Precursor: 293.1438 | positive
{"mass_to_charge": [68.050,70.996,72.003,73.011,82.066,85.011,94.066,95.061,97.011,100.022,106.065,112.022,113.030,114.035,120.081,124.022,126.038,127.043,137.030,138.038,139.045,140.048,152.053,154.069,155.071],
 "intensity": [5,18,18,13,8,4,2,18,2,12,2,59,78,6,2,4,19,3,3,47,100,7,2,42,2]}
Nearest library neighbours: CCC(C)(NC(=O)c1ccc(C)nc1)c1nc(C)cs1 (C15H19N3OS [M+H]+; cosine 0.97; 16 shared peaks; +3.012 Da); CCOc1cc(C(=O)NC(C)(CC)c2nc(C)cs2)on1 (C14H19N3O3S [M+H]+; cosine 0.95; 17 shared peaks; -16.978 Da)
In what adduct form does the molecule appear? [M+H]+
Predicted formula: C14H20N4OS
What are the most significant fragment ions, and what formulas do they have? 154.069 C8H12NS+, 139.045 C7H9NS+, 138.038 C7H8NS+
Molecular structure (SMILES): CCC(C)(NC(=O)C(C)n1cccn1)c1nc(C)cs1
Which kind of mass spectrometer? Bruker timsTOF Pro 2
Collision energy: 60 eV
CCS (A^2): 163.3
